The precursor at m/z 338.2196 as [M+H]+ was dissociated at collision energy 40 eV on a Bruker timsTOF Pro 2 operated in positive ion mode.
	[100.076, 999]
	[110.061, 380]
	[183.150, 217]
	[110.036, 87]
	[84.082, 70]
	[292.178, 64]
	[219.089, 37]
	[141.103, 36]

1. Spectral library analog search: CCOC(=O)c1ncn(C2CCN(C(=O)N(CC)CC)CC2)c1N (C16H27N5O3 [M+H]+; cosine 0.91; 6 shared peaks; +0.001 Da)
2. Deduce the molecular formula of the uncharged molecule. C16H27N5O3
3. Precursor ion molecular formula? C16H28N5O3+
4. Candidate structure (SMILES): CCOC(=O)c1ncn(C2CCN(C(=O)N(C)C(C)C)CC2)c1N
